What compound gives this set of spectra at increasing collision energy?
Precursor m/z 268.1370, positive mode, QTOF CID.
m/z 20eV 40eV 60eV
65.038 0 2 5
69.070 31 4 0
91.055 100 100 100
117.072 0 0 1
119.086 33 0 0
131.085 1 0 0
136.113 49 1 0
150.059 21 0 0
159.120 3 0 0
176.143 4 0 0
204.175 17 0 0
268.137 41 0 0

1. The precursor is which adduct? [M+H]+
2. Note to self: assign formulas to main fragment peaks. 150.059 C5H12NO2S+, 136.113 C9H14N+, 119.086 C9H11+, 91.055 C7H7+, 69.070 C5H9+
3. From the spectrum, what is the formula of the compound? C14H21NO2S
4. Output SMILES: O=S(=O)(CCC1CC1)NCCCc1ccccc1
